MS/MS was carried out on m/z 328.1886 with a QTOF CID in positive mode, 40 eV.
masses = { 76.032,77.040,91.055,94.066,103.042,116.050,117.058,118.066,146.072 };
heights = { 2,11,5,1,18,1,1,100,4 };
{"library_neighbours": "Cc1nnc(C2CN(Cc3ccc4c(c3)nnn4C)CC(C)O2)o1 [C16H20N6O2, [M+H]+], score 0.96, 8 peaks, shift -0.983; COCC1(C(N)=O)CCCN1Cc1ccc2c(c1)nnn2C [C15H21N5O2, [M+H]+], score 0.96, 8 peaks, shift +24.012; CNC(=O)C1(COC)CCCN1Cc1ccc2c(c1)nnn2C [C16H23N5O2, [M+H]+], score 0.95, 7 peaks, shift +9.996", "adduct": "[M+H]+", "neutral_mass": "327.1808", "candidate_formulas": "C13H30FN3OS2 (-0.3 ppm), C16H21N7O (+1.7 ppm), C12H26FN3O6 (+2.3 ppm), C14H26N5O2P (-3.3 ppm), C10H26ClN7O3 (+8.4 ppm); 32 CHNOPSFCl formulas within 10 ppm", "formula": "C16H21N7O", "fragments": "146.072 C8H8N3+; 91.055 C7H7+; 77.040 C6H5+", "rdbe": "10", "groups": "methoxy; tertiary amine; benzene ring; pyrrolidine", "smiles": "COC1CN(Cc2ccc3c(c2)nnn3C)CC1c1cn(C)nn1"}
